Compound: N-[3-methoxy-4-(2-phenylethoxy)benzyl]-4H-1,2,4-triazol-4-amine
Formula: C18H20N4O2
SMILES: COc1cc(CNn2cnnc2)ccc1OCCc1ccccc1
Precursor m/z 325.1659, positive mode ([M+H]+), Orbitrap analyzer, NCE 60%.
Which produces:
(65.038,2); (79.054,14) [C6H7+]; (80.049,3); (81.057,10); (92.049,3); (95.049,7) [C6H7O+]; (103.054,9) [C8H7+]; (105.070,96) [C8H9+]; (109.052,10); (110.036,2); (120.044,10) [C7H6NO+]; (124.052,7) [C7H8O2+]; (136.039,2); (137.047,100); (150.055,5) [C8H8NO2+]; (152.071,40) [C8H10NO2+]
